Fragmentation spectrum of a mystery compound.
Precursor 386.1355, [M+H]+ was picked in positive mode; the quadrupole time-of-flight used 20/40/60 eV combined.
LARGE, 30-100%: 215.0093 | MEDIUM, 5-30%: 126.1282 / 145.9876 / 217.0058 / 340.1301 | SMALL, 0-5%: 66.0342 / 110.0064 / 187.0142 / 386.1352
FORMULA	C17H21F2N3O3S
SMILES	FC(F)c1nn(C)c2sc(C(=O)NC(CC3CCCCC3)C(=O)O)cc12
NAME	(2S)-3-cyclohexyl-2-{[3-(difluoromethyl)-1-methyl-1H-thieno[2,3-c]pyrazol-5-yl]formamido}propanoic acid
